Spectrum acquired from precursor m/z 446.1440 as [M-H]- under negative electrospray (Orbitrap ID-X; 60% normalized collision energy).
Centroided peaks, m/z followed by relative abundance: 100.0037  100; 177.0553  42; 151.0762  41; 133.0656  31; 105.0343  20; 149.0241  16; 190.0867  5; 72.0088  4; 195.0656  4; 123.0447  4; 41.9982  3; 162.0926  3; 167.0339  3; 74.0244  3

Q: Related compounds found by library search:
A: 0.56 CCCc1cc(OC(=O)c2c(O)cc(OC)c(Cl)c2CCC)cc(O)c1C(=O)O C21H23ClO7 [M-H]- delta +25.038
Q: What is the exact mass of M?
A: 447.1529
Q: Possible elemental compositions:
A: C20H28Cl2F5N (-1.4 ppm), C17H27FN5O4PS (+1.6 ppm), C16H29ClF6NO2P (-3.5 ppm), C24H22FN5OS (-3.7 ppm), C22H25NO9 (-3.7 ppm); 107 CHNOPSFCl formulas within 5 ppm
Q: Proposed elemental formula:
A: C22H25NO9
Q: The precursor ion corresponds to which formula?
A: C22H24NO9-
Q: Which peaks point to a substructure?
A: 41.9982 = cyanate
Q: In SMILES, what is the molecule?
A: Cc1cc(OC(=O)c2c(C)c(C)c(O)c(C)c2O)cc(O)c1C(=O)NC(C(=O)O)C(C)O
